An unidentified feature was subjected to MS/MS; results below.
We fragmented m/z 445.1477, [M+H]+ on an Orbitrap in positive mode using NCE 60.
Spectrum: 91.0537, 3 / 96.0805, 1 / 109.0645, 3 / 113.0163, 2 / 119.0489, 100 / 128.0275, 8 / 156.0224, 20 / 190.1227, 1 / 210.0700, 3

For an [M+H]+ ion, the uncharged species has mass 445.1477 - 1.0073 = 444.1404 Da.
Formula: C20H24N6O2S2, +0.5 ppm, RDBE 12 (one of 135 candidates at 5 ppm).
What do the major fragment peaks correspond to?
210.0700 C9H12N3OS+, loss of C11H13N3OS
156.0224 C5H6N3OS+, loss of C15H19N3OS
128.0275 C4H6N3S+, loss of C16H19N3O2S
119.0489 C8H7O+, loss of C12H18N6OS2
Explained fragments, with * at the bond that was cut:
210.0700 *C(=O)CSc1nnc(C(*)C(C)C)n1C
156.0224 *C(=O)CSc1nnc(*)n1C
128.0275 *CSc1nnc(*)n1C
119.0489 *C(=O)c1cccc(C)c1
Annotation: c1(NC(=O)CSc2nnc(C(NC(=O)c3cccc(C)c3)C(C)C)n2C)nccs1, C20H24N6O2S2
